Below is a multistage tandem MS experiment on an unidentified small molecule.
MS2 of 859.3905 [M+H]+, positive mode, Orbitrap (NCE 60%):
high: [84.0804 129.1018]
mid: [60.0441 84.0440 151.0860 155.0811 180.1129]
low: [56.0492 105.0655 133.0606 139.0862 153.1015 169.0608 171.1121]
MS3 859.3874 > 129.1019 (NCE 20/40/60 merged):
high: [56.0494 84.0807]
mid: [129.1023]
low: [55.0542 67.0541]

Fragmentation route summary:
C33H55N12O15+ -(C27H42N10O14)-> C6H13N2O+
{"formula": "C33H54N12O15", "smiles": "CC(NC(=O)C1CCC(=O)N1)C(=O)NC(CCCCN)C(=O)NC(CO)C(=O)NC(CCC(N)=O)C(=O)NCC(=O)NCC(=O)NC(CO)C(=O)NC(CC(N)=O)C(=O)O", "name": "Nonathymulin"}
